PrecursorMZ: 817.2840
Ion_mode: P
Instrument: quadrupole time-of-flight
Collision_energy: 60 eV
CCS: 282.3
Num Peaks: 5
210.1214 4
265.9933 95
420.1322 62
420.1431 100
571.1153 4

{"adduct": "[2M+Na]+", "formula": "C18H27N3O3S2", "smiles": "C=C(C)CN1CCC(NC(=O)NC2CC(C)S(=O)(=O)c3sccc32)CC1"}
